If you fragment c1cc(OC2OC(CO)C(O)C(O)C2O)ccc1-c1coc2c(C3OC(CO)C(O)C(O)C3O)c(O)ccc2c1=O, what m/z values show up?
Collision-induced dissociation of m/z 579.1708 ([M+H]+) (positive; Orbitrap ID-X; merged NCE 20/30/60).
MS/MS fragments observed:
85.0280,15
267.0652,66
268.0732,19
281.0812,13
297.0760,100
307.0967,24
321.0760,22
351.0860,22
381.0968,29
399.1072,66
417.1179,56
579.1705,85
